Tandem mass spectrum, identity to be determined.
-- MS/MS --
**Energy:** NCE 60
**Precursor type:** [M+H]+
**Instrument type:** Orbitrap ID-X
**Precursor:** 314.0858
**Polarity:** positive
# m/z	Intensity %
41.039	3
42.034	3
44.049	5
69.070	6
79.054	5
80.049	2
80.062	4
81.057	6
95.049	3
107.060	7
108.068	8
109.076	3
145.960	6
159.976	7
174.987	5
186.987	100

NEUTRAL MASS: 313.0790
PRECURSOR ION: C13H21BrN3O+
FRAGMENTS: 186.987 C6H8BrN2+, 174.987 C5H8BrN2+, 108.068 C6H8N2+, 107.060 C6H7N2+, 81.057 C5H7N+, 79.054 C6H7+, 69.070 C5H9+, 44.049 C2H6N+
FORMULA: C13H20BrN3O
RDBE: 5
GROUPS: amide; pyrazole; aryl bromide
SMILES: Cc1nn(CC(=O)N(C)C2CCCC2)c(C)c1Br
